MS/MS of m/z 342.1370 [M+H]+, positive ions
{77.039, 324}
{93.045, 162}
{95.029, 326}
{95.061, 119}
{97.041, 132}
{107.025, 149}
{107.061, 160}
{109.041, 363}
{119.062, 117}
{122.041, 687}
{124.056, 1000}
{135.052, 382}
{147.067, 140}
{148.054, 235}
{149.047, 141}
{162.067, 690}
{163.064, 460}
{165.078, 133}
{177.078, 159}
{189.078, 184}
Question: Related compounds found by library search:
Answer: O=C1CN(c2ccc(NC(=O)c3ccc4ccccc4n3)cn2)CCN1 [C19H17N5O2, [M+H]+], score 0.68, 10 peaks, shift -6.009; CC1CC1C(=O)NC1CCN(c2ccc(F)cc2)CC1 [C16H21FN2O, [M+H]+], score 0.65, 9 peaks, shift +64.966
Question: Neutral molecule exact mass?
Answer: 341.1288
Question: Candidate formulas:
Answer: C12H19F4N5S (0.0 ppm), C17H16FN5O2 (+2.7 ppm), C12H23NO10 (-7.2 ppm), C15H26Cl2FNO2 (-8.0 ppm); 55 CHNOPSFCl formulas within 10 ppm
Question: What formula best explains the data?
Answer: C17H16FN5O2
Question: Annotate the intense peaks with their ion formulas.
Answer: 124.056 C7H7FN+; 122.041 C7H5FN+; 95.061 C5H7N2+; 95.029 C6H4F+; 93.045 C5H5N2+
Question: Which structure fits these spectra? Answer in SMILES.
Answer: Cc1noc2ncnc(N(C)C3CCN(c4ccccc4F)C3=O)c12
Question: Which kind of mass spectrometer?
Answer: Bruker timsTOF Pro 2
Question: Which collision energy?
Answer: 60 eV
Question: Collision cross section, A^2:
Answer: 178.4
